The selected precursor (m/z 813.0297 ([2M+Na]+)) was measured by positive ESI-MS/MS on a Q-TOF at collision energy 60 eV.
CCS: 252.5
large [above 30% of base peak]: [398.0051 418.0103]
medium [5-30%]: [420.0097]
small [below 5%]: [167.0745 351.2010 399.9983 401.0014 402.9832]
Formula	C15H13ClF3NO4S
Precursor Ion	C30H26Cl2F6N2NaO8S2+
